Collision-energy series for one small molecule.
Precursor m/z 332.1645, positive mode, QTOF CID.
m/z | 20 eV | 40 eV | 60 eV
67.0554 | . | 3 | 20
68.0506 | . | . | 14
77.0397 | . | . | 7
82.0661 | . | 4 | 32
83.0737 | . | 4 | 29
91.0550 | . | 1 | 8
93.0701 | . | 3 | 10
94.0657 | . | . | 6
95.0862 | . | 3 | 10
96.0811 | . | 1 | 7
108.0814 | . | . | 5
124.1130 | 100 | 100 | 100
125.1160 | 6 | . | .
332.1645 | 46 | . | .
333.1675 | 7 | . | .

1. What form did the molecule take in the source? [M+H]+
2. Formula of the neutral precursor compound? C17H22ClN5
3. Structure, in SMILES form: CN1C2CCC1CC(NCc1cnn(-c3ccc(Cl)cc3)n1)C2
